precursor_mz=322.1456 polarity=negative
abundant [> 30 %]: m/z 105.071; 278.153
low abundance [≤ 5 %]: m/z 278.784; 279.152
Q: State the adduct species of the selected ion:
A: [M-H]-
Q: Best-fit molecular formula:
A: C20H21NO3
Q: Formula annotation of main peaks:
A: 278.153 C19H20NO-; 105.071 C8H9-
Q: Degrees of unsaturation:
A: 11
Q: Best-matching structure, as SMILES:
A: Cc1cccc(CC(=O)N2CCC(C(=O)O)(c3ccccc3)C2)c1
Q: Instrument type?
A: Bruker timsTOF Pro 2
Q: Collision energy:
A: stepped 20/40/60 eV
Q: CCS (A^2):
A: 255.4
